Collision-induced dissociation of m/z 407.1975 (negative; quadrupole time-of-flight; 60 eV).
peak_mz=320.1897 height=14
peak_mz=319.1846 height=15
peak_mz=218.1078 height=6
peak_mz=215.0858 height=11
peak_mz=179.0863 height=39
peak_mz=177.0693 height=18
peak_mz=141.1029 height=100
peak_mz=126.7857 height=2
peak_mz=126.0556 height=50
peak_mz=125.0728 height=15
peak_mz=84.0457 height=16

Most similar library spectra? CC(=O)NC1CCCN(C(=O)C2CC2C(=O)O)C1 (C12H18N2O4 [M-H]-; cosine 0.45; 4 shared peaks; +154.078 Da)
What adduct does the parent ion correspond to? [M+HCOO]-
Formula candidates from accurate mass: C23H26N2O2 (-0.4 ppm), C19H22N8 (+7.1 ppm), C11H23F5N8 (+7.5 ppm); 43 CHNOPSFCl formulas within 10 ppm
State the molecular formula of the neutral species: C23H26N2O2
Which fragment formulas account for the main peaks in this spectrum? 215.0858 C17H11-; 179.0863 C14H11-; 177.0693 C14H9-; 141.1029 C7H13N2O-; 126.0556 C6H8NO2-; 125.0728 C6H9N2O-; 84.0457 C4H6NO-
What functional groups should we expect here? amide; benzene ring
Please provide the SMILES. CC(=O)NCCCC(=O)NCC1CC2c3ccccc3C1c1ccccc12
